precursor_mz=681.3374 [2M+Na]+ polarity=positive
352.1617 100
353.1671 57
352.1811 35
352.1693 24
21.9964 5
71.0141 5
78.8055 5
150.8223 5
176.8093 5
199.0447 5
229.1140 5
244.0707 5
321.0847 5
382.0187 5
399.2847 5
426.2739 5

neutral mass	329.1739
formula	C18H23N3O3
fragments	71.0141 C3H3O2+
rdbe	9
smiles	Cc1noc(COCC(=O)N2C(C)CC(c3ccccc3)C2C)n1
name	1-(2,5-dimethyl-3-phenylpyrrolidin-1-yl)-2-[(3-methyl-1,2,4-oxadiazol-5-yl)methoxy]ethan-1-one
instrument	Bruker timsTOF Pro 2
collision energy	60 eV
ccs	255.8
